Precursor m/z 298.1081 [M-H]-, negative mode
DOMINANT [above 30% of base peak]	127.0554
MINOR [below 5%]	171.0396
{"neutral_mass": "299.1158", "formula": "C17H17NO4", "smiles": "O=C(O)CC1CN(C(=O)c2ccc3ccccc3c2)CCO1", "name": "2-[4-(naphthalene-2-carbonyl)morpholin-2-yl]acetic acid", "instrument": "Bruker timsTOF Pro 2", "collision_energy": "60 eV", "ccs": "172.1"}
